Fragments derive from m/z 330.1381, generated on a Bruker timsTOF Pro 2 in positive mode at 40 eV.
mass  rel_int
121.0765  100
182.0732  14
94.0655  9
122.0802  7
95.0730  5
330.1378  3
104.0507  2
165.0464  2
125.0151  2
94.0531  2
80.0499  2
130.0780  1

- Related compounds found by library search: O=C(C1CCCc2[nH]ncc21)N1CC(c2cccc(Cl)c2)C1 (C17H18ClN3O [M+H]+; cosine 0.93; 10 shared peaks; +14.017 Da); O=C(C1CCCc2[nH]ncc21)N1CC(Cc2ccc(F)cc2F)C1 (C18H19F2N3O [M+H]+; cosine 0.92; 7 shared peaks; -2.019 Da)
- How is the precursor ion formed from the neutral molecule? [M+H]+
- Mass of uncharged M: 329.1295
- Predicted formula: C18H20ClN3O
- Determine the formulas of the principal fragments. 182.0732 C10H13ClN+; 121.0765 C7H9N2+; 95.0730 C6H9N+; 94.0655 C6H8N+
- Functional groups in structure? amide; benzene ring; pyrazole; aryl chloride
- Proposed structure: O=C(NC1(Cc2cccc(Cl)c2)CC1)C1CCCc2[nH]ncc21
- Compound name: N-{1-[(3-chlorophenyl)methyl]cyclopropyl}-4,5,6,7-tetrahydro-1H-indazole-4-carboxamide
